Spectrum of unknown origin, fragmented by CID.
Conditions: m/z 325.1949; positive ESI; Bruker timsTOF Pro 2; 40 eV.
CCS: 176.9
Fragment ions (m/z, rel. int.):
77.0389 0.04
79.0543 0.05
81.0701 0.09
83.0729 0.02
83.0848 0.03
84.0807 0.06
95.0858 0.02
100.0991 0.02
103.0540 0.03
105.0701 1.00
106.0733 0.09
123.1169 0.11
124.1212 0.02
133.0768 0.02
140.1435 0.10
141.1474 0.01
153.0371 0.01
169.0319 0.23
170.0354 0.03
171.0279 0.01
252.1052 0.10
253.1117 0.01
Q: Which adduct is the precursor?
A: [M+H]+
Q: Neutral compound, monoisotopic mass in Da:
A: 324.1871
Q: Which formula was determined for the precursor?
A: C17H29N2O2S+
Q: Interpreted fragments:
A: 252.1052 C13H18NO2S+, 169.0319 C8H9O2S+, 140.1435 C9H18N+, 123.1169 C9H15+, 105.0701 C8H9+, 84.0807 C5H10N+, 81.0701 C6H9+, 79.0543 C6H7+
Q: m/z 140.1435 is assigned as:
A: C9H18N+
Q: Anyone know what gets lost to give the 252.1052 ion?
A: C4H11N
Q: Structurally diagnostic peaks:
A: 84.0807 = tetrahydropyridinium (piperidine type); 77.0389 = phenyl
Q: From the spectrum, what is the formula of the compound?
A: C17H28N2O2S
Q: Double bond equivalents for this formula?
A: 5
Q: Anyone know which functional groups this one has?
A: secondary amine, sulfonamide, benzene ring, piperidine
Q: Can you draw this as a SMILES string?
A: Cc1ccc(S(=O)(=O)NC2CC(C)(C)NC(C)(C)C2)c(C)c1
